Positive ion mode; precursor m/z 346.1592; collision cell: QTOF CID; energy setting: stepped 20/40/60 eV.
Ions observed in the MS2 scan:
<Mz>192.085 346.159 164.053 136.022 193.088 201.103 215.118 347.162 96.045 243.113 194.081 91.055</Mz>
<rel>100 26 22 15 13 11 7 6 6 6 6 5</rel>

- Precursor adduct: [M+H]+
- What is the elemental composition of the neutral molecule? C18H23N3O2S
- What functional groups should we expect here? amide; tertiary amine; thioether; benzene ring
- Structure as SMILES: c1ccc(C(C(=O)N(C)Cc2cc(C)on2)N2CCSCC2)cc1
- Name: N-methyl-N-[(5-methyl-1,2-oxazol-3-yl)methyl]-2-phenyl-2-(thiomorpholin-4-yl)acetamide
